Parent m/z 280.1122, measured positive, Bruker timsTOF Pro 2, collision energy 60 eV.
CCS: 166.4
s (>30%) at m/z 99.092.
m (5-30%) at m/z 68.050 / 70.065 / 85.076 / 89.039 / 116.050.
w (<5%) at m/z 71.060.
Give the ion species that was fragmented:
[M+H]+
Mass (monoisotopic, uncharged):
279.1041
Which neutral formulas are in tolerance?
C13H14F5N (+1.0 ppm), C10H18FN3O3S (-1.3 ppm), C13H17N3O2S (+2.8 ppm), C18H14FNO (-3.7 ppm); 24 CHNOPSFCl formulas within 10 ppm
Elemental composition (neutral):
C13H17N3O2S
MS2 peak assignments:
99.092 C5H11N2+; 89.039 C7H5+; 68.050 C4H6N+
What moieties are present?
secondary amine; nitrile; sulfonamide; benzene ring
Proposed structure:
Cc1cc(C#N)ccc1S(=O)(=O)N1CCCNCC1
